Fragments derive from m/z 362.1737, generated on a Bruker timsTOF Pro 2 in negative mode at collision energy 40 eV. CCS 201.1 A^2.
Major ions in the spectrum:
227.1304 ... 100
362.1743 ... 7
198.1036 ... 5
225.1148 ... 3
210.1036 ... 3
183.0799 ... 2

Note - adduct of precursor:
[M-H]-
From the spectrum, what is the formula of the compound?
C19H21N7O
Predicted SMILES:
CNc1cnc(C(=O)N2CCC(c3nc(-c4ccccc4)n[nH]3)CC2)cn1
